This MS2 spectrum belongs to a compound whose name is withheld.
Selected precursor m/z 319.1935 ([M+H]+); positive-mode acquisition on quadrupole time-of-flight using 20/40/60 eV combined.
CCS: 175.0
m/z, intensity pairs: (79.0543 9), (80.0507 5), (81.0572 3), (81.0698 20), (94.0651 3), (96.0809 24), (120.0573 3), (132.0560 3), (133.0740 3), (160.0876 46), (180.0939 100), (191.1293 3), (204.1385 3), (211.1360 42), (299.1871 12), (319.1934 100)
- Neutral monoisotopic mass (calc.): 318.1856
- Determine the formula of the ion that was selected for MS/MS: C17H24FN4O+
- Label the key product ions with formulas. 299.1871 C17H23N4O+; 211.1360 C10H16FN4+; 180.0939 C9H11FN3+; 96.0809 C6H10N+; 81.0698 C6H9+
- What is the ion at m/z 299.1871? C17H23N4O+
- Name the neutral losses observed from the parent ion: FH (hydrogen fluoride) to 299.1871
- Give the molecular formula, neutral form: C17H23FN4O
- What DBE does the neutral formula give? 8
- Substructures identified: amide; pyrrolidine
- Candidate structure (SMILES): CN(CC1CC(F)CN1c1cccnn1)C(=O)C1CC=CCC1
